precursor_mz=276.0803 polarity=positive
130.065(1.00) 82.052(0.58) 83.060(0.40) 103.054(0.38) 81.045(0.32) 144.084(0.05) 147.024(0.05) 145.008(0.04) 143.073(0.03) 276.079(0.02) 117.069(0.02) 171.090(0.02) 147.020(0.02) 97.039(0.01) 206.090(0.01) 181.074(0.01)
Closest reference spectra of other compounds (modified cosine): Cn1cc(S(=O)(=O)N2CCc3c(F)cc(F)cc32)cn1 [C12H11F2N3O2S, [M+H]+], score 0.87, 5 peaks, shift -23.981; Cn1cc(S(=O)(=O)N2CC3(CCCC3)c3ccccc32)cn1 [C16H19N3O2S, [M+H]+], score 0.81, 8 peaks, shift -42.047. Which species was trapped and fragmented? [M+H-NH3]+. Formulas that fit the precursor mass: C13H16N4O2S (+0.6 ppm), C12H20O6S (+5.2 ppm), C12H18ClF5 (-7.3 ppm), C13H13FN4O3 (+8.2 ppm); 41 CHNOPSFCl formulas within 10 ppm. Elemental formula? C13H16N4O2S. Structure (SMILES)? Cn1cnc(S(=O)(=O)NC2Cc3ccccc3C2N)c1. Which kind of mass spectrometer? Bruker timsTOF Pro 2. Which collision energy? 40 eV. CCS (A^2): 167.0.
